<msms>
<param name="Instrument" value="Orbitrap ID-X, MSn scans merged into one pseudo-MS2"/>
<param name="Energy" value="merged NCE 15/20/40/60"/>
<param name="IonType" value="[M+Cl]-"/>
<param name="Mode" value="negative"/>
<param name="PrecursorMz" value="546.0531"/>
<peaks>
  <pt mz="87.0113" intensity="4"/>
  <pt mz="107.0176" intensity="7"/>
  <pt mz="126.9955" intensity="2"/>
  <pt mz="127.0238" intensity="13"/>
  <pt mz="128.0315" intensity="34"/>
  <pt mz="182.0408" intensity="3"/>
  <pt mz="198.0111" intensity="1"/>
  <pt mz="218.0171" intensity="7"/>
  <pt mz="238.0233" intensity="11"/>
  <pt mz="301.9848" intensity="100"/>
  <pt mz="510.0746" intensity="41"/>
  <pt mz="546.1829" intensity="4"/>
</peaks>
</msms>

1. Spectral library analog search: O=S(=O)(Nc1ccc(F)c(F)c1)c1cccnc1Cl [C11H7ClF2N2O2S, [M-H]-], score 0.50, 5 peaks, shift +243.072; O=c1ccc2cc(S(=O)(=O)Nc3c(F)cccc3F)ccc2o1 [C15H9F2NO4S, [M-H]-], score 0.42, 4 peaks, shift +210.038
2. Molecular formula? C24H21ClF3NO4S
3. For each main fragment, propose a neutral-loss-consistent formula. 510.0746 C24H20ClF3NO4S-; 128.0315 C6H4F2N-
4. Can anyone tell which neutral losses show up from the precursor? ClH (hydrogen chloride) to 510.0746
5. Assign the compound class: Benzenoids > Benzene and substituted derivatives > Sulfanilides
6. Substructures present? carboxylic acid, aniline nitrogen, sulfonamide, benzene ring, aryl fluoride, aryl chloride
7. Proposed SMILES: CC(c1ccc(F)cc1CCCC(=O)O)N(c1cc(F)ccc1F)S(=O)(=O)c1ccc(Cl)cc1
